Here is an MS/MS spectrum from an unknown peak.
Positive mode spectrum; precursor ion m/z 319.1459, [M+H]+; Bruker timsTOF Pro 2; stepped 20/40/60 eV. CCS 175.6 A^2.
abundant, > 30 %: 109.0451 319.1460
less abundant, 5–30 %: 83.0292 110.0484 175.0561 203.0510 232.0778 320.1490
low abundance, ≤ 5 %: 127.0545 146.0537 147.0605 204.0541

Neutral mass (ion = [M+H]+): 319.1459 - 1.0073 = 318.1386 Da.
45 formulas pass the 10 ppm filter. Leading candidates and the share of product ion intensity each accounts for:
C10H19FN8OS -0.1 ppm, 83%
C17H19FN2O3 +2.1 ppm, 91%
C10H16F2N8O2 +6.9 ppm, 88%
C17H19FN2O3 explains the most fragment signal, so it is taken as the formula (+2.1 ppm, 9 rings plus double bonds).
Consistent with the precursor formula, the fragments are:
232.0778 C13H11FNO2+, loss of morpholine (C4H9NO)
203.0510 C12H8FO2+, loss of C5H12N2O
109.0451 C7H6F+, loss of C10H14N2O3; fluorobenzyl
Substructure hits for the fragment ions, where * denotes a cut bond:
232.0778 *Cc1ccoc1C(=O)NCc1ccc(F)cc1
109.0451 *Cc1ccc(F)cc1
In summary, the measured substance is O=C(NCc1ccc(F)cc1)c1occc1CN1CCOCC1, of composition C17H19FN2O3.
